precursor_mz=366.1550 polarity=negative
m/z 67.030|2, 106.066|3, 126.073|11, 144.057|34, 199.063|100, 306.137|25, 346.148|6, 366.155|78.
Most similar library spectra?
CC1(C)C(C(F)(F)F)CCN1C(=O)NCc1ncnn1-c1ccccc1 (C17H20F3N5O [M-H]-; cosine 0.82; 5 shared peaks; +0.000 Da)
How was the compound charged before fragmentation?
[M-H]-
Which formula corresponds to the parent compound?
C17H20F3N5O
Give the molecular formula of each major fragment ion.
346.148 C17H18F2N5O-, 306.137 C17H16N5O-, 199.063 C10H7N4O-, 144.057 C8H6N3-, 126.073 C7H9FN-, 106.066 C7H8N-
Deduced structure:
FC(F)(F)C1CCN(C(=O)NCc2ccnc(-n3cccn3)c2)C1(C)C
Which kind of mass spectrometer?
Bruker timsTOF Pro 2
Collision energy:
stepped 20/40/60 eV
Collision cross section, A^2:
187.0
